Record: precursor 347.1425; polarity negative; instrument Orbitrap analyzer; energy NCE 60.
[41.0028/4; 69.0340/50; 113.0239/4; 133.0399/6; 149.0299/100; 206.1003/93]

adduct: [M-H]-
neutral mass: 348.1508
formula: C18H24N2O3S
precursor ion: C18H23N2O3S-
fragments: 206.1003 C12H16NS-; 149.0299 C8H7NS-; 113.0239 C5H5O3-; 69.0340 C4H5O-; 41.0028 C2HO-
smiles: CC(C)(C)C1CCc2c(sc(NC(=O)CCCC(=O)O)c2C#N)C1
